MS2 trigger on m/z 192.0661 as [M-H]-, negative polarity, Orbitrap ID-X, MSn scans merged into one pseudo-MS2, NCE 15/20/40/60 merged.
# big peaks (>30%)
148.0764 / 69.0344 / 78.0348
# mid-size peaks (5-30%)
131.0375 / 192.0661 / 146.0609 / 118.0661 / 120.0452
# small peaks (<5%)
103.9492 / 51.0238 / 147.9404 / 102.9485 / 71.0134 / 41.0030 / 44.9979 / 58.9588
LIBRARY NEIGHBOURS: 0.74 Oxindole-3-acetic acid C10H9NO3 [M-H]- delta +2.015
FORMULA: C10H11NO3
GROUPS: carboxylic acid; alcohol; pyridine
SMILES: O=C(O)C1CC(O)(c2cccnc2)C1
